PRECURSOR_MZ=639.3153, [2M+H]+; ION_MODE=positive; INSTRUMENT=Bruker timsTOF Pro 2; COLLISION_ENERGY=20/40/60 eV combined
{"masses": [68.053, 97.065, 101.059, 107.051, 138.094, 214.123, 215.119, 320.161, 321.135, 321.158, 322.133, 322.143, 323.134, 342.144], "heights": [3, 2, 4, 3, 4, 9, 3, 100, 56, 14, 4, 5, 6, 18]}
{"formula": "C16H21N3O4", "precursor_ion": "C32H43N6O8+", "fragments": "320.161 C16H22N3O4+; 107.051 C7H7O+; 101.059 C5H9O2+", "diagnostic_ions": "107.051 = hydroxybenzyl", "smiles": "C(n1cc(COc2ccc(CO)cc2)nn1)C1(O)CCCOC1"}
